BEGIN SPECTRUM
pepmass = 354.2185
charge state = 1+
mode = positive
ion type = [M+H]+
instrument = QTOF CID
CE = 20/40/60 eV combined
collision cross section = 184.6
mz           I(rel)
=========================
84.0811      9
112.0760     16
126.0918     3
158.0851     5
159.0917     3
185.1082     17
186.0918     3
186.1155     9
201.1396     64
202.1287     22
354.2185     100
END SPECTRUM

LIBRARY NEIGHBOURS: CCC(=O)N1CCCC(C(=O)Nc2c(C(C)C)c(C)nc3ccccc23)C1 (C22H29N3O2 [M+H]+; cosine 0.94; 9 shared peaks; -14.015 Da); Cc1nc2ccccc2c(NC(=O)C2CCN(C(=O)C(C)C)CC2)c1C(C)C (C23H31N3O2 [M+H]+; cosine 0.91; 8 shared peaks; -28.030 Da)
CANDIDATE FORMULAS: C15H33Cl2N5 (-0.2 ppm), C21H27N3O2 (+2.5 ppm), C20H32ClNO2 (-2.6 ppm), C16H28ClN7 (+5.0 ppm), C14H24FN9O (+6.9 ppm); 30 CHNOPSFCl formulas within 10 ppm
FORMULA: C21H27N3O2
PRECURSOR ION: C21H28N3O2+
FRAGMENTS: 201.1396 C13H17N2+, 186.1155 C12H14N2+, 185.1082 C12H13N2+, 112.0760 C6H10NO+, 84.0811 C5H10N+
DIAGNOSTIC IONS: 84.0811 = tetrahydropyridinium (piperidine type)
SMILES: CC(=O)N1CCCC(C(=O)Nc2c(C(C)C)c(C)nc3ccccc23)C1
